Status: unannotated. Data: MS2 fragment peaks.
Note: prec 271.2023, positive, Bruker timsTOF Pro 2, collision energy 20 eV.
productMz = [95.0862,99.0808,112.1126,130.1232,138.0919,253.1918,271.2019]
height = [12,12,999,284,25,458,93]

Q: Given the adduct [M+H]+, what is the neutral mass? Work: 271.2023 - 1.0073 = 270.1950 Da.
Formula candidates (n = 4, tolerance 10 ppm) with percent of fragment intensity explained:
C14H26N2O3 +2.5 ppm, 100%
C12H23FN6 -6.7 ppm, 56%
C14H26F4 -7.6 ppm, 0%
C7H23FN8O2 +8.2 ppm, 17%
Peak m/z 253.1918 is consistent with C14H25N2O2+, a subformula of C14H26N2O3 but not of C12H23FN6.
Best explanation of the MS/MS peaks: C14H26N2O3 (+2.5 ppm, RDBE 3).
Peak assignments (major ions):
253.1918 C14H25N2O2+, loss of water (H2O)
130.1232 C7H16NO+, loss of C7H11NO2
112.1126 C7H14N+, loss of C7H13NO3
Putative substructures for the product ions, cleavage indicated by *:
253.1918 *C(C)(C)CN(C(=O)NC1CCCOCC1)C1CC1
130.1232 *N(CC(C)(C)O)C1CC1
112.1126 *N(CC(*)(C)C)C1CC1
Structure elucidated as CC(C)(O)CN(C(=O)NC1CCCOCC1)C1CC1; its formula is C14H26N2O3.
